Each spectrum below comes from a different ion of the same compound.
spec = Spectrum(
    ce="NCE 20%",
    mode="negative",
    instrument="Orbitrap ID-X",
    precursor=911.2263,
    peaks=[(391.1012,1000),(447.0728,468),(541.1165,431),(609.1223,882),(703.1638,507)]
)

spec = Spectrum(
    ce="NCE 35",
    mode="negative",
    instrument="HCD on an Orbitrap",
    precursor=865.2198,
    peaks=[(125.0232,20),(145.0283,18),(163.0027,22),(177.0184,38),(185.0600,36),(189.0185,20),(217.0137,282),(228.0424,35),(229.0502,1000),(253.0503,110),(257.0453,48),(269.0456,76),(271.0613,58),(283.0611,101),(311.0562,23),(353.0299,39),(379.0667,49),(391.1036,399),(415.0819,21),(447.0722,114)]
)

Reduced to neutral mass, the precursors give 866.2281 from 911.2263 as [M+HCOO]-; 866.2271 from 865.2198 as [M-H]-.
1. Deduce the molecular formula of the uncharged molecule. C42H42O20
2. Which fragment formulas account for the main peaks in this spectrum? from the [M-H]- precursor, 391.1036 C19H19O9-
3. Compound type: Coumarins and derivatives / Coumarin glycosides
4. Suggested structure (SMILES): O=C1Oc2cc(O)cc(OC3OC(CO)C(O)C(O)C3O)c2C(c2ccc(O)cc2)C1C1C(=O)Oc2cc(O)cc(OC3OC(CO)C(O)C(O)C3O)c2C1c1ccc(O)cc1
